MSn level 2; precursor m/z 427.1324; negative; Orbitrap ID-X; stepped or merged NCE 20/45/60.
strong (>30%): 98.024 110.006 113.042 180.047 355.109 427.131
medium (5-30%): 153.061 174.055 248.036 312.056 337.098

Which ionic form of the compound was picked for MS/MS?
[M-H]-
Elemental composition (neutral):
C22H24N2O5S
Which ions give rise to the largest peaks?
180.047 C9H10NOS-; 113.042 C6H9S-; 98.024 C4H4NO2-
Candidate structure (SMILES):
CCOC(=O)c1c(CC(C)C)csc1NC(=O)c1cccc(N2C(=O)CCC2=O)c1
